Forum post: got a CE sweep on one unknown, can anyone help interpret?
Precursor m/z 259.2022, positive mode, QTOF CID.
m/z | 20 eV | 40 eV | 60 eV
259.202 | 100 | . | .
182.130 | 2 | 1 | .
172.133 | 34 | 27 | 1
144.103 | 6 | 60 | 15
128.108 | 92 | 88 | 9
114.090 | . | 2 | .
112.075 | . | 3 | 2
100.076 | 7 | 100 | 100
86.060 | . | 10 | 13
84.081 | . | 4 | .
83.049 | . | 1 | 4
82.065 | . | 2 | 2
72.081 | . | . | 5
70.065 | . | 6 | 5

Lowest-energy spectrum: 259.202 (C13H27N2O3+) on top. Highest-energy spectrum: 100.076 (C5H10NO+) on top.
1. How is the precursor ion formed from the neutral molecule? [M+H]+
2. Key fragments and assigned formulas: 172.133 C9H18NO2+; 144.103 C7H14NO2+; 128.108 C7H14NO+; 100.076 C5H10NO+; 86.060 C4H8NO+
3. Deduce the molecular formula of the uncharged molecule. C13H26N2O3
4. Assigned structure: COC1CC(CO)N(CCCN2CCOCC2)C1
